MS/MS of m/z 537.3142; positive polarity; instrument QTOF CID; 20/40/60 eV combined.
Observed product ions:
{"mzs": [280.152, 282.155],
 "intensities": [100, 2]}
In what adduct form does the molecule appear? [2M+Na]+. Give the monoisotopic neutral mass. 257.1627. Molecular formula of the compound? C13H23NO4. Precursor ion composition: C26H46N2NaO8+.
